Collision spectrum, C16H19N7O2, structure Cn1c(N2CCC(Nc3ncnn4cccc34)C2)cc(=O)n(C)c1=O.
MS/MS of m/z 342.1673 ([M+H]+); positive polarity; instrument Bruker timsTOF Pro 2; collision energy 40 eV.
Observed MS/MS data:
94.0653   7
132.0561   7
151.0868   12
159.0670   100
168.0777   4
173.0827   9
185.0826   8
187.0985   65
204.1250   8
208.1079   21
230.1040   20
254.1046   8
